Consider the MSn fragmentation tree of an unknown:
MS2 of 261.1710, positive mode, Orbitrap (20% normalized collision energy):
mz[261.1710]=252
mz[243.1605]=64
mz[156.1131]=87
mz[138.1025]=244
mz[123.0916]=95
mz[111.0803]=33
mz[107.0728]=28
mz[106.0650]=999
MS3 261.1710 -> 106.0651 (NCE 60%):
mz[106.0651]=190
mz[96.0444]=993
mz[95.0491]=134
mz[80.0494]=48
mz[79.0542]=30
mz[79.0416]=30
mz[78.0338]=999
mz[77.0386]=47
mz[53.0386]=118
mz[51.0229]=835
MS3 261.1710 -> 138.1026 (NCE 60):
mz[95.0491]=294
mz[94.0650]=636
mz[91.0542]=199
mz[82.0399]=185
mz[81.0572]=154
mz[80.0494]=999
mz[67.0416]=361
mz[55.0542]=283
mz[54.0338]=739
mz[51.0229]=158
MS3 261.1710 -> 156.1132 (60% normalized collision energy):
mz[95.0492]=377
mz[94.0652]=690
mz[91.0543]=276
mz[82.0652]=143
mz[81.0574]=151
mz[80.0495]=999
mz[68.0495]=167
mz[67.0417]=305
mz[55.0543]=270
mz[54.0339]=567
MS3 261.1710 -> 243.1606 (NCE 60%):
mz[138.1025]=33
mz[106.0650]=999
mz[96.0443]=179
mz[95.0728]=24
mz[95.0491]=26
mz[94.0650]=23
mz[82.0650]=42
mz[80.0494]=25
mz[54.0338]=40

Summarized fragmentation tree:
C14H21N4O+ -(C7H13N3O)-> C7H8N+
C14H21N4O+ -(C7H9NO)-> C7H12N3+
C14H21N4O+ -(C7H7N)-> C7H14N3O+
C14H21N4O+ -(H2O)-> C14H19N4+
ADDUCT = [M+H]+
FORMULA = C14H20N4O
SMILES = OC(Cc1cn(C(C)c2ccccn2)nn1)C(C)C
